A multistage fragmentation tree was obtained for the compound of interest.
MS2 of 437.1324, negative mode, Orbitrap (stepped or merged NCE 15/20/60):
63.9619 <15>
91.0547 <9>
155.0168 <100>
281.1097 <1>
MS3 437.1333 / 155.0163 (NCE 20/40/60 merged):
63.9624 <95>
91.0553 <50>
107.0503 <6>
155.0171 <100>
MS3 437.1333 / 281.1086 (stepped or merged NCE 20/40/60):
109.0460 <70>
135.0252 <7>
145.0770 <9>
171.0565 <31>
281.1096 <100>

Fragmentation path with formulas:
C24H22FN2O3S-, minus C17H15FN2O gives C7H7O2S-
1. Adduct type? [M-H]-
2. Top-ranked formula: C24H23FN2O3S
3. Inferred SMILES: Cc1ccc(S(=O)(=O)N2CCCc3cc(NC(=O)Cc4ccc(F)cc4)ccc32)cc1
